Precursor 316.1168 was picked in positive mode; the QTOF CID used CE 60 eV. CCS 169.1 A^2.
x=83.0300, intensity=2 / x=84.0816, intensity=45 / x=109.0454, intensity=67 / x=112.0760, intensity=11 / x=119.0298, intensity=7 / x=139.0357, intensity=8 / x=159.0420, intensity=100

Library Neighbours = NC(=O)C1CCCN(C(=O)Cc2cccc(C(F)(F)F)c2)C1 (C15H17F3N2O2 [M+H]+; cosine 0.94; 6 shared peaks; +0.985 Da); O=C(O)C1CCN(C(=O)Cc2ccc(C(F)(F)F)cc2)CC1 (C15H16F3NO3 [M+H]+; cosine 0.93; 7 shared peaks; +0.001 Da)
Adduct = [M+H]+
Neutral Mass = 315.1082
Formula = C15H16F3NO3
Rdbe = 7
Smiles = O=C(O)C1CCCN(C(=O)Cc2ccc(C(F)(F)F)cc2)C1
